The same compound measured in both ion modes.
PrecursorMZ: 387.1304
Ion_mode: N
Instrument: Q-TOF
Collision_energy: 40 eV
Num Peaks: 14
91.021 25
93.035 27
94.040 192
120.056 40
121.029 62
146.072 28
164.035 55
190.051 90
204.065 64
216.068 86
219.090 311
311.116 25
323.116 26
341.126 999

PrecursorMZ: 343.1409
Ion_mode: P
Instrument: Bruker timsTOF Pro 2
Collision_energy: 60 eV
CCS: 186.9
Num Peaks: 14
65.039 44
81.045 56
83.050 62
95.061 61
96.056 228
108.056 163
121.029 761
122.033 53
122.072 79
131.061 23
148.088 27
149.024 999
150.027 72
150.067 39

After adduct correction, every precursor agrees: 342.1322 from 387.1304 as [M+HCOO]-, 342.1336 from 343.1409 as [M+H]+.
{"formula": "C17H18N4O4", "fragments": "from the [M+HCOO]- precursor, 341.126 C17H17N4O4-, 219.090 C10H11N4O2-, 216.068 C12H10NO3-, 190.051 C10H8NO3-, 94.040 C4H4N3-", "smiles": "O=C(NC1CCOCC1Nc1ccncn1)c1ccc2c(c1)OCO2"}
